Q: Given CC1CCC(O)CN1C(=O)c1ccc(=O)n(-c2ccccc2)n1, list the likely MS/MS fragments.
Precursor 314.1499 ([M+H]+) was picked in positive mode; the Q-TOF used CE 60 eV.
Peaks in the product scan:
BEGIN PEAKS
77.0392 [94] "C6H5+"
79.0545 [8] "C6H7+"
81.0703 [6] "C6H9+"
89.0391 [10]
91.0420 [2] "C6H5N+"
115.0548 [100]
END PEAKS
